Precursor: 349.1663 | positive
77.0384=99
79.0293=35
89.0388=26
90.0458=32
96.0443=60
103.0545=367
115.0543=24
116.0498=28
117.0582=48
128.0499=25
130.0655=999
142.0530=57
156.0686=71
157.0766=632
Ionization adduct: [M+H]+
Anyone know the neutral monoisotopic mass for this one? 348.1586
Formulas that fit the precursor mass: C20H20N4O2 (+1.1 ppm), C15H20F4N4O (+4.9 ppm), C13H25N4O5P (+7.9 ppm); 62 CHNOPSFCl formulas within 10 ppm
Neutral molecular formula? C20H20N4O2
Which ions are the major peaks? 157.0766 C10H9N2+, 156.0686 C10H8N2+, 142.0530 C9H6N2+, 130.0655 C9H8N+, 117.0582 C8H7N+, 103.0545 C8H7+, 96.0443 C5H6NO+, 77.0384 C6H5+
Anything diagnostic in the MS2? 77.0384 = phenyl
Structure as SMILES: c1cncc(OC2CCN(Cc3ccc(Oc4cnccn4)cc3)C2)c1
MS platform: Bruker timsTOF Pro 2
CE: 60 eV
CCS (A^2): 191.1
